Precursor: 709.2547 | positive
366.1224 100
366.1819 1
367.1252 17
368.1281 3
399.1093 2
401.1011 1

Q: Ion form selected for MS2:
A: [2M+Na]+
Q: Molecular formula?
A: C18H18FN3O3
Q: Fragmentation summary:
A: 366.1224 C18H18FN3NaO3+
Q: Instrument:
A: Bruker timsTOF Pro 2
Q: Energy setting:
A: 60 eV
Q: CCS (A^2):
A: 250.0
